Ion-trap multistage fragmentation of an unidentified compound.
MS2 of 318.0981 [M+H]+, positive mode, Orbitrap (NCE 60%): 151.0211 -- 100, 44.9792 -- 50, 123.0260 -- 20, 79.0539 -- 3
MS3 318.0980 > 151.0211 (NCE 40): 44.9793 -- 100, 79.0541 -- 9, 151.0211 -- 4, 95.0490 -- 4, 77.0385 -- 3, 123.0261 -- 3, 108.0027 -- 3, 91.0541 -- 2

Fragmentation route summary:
C17H20NOS2+ -(C9H13NS)-> C8H7OS+
1. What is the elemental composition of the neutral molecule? C17H19NOS2
2. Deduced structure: N1(C(=O)c2ccccc2SC)CCC(c2cccs2)CC1
